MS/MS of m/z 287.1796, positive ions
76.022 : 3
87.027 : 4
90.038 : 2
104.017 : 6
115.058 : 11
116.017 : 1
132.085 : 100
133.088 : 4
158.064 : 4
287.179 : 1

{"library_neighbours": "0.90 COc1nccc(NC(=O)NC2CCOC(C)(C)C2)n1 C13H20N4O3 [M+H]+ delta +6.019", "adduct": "[M+H]+", "neutral_mass": "286.1715", "formula": "C14H26N2O2S", "fragments": "132.085 C6H14NS+; 115.058 C6H11S+; 104.017 C3H6NOS+", "smiles": "CC1CC(NC(=O)N2CCSCCC2C)CC(C)O1", "instrument": "Bruker timsTOF Pro 2", "collision_energy": "stepped 20/40/60 eV", "ccs": "166.4"}
